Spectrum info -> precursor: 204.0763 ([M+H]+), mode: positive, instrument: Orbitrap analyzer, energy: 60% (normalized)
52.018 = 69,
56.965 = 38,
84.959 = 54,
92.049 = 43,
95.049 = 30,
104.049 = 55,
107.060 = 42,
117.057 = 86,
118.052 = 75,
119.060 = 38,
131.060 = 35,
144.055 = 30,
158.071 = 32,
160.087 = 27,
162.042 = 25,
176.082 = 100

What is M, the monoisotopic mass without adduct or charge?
203.0695
Candidate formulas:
C7H13ClF3N (+0.8 ppm), C10H9N3O2 (-2.2 ppm), C5H9F4N3O (+4.2 ppm); 4 CHNOPSFCl formulas within 5 ppm
Empirical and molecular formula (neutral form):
C10H9N3O2
Can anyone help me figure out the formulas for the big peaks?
176.082 C9H10N3O+; 158.071 C9H8N3+; 52.018 C3H2N+
Structure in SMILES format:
Cn1cc(-c2cncc(C(=O)O)c2)cn1
